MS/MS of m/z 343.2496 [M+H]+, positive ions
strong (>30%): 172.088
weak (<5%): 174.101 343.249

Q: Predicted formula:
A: C20H30N4O
Q: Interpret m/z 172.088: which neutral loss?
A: C10H21NO
Q: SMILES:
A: CCC(CC)C1CC(NCc2cn(C)nc2-c2cccnc2)CCO1
Q: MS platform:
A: Bruker timsTOF Pro 2
Q: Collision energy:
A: 20 eV
Q: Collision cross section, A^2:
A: 184.5
